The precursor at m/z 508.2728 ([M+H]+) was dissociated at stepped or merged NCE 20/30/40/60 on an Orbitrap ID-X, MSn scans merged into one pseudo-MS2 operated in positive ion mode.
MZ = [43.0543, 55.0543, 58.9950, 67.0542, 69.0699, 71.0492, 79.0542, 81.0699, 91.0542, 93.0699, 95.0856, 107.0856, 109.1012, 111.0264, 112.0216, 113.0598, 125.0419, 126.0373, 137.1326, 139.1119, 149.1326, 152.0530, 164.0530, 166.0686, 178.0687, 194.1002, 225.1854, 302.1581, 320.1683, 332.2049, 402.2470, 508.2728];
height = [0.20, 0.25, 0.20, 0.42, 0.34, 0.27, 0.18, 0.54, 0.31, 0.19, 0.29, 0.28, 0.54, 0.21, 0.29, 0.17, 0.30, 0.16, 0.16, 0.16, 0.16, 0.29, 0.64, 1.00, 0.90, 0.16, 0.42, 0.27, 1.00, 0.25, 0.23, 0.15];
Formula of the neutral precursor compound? C27H41NO6S
Can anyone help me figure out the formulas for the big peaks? 126.0373 C6H8NS+; 43.0543 C3H7+
Predicted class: Phenylpropanoids and polyketides > Macrolides and analogues > Epothilones and analogues
Propose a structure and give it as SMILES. c1sc(C)nc1C=C(C)C1CC2OC2(C)CCCC(C)C(O)C(C)C(=O)C(C)(C)C(O)CC(=O)O1
Which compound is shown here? Epothilone B
Source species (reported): Sorangium cellulosum, Myxococcus xanthus
